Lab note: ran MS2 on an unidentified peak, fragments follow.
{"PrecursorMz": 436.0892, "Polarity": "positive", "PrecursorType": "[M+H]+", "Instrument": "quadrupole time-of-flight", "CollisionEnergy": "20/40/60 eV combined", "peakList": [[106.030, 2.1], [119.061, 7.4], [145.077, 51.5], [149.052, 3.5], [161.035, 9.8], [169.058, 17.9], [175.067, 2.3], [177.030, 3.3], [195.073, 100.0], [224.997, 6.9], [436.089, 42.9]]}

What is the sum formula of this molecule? C18H15F2N5O4S
Putative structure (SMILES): CC(NS(=O)(=O)c1ccc2[nH]c(=O)[nH]c(=O)c2c1)c1nc2ccccc2n1C(F)F
